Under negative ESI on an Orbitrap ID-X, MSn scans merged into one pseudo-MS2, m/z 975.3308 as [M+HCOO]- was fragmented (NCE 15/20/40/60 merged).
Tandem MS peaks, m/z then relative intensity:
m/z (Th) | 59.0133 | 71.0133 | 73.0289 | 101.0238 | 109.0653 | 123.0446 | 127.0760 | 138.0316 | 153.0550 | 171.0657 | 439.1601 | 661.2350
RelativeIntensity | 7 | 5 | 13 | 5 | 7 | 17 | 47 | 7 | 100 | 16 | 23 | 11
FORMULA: C42H58O23
FRAGMENTS: 661.2350 C29H41O17-; 171.0657 C8H11O4-; 138.0316 C7H6O3-; 101.0238 C4H5O3-; 73.0289 C3H5O2-; 71.0133 C3H3O2-; 59.0133 C2H3O2-
GROUPS: ester; alcohol; glycoside; benzene ring
SMILES: C1(O)C(CO)OC(Oc2ccc(COC(=O)C(CC(=O)OCc3ccc(OC4OC(CO)C(O)C(O)C4O)cc3)(CC(C)C)OC3OC(COC(C)=O)C(O)C(O)C3O)cc2)C(O)C1O
NAME: Gymnoside III
MAIN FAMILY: Orchidaceae
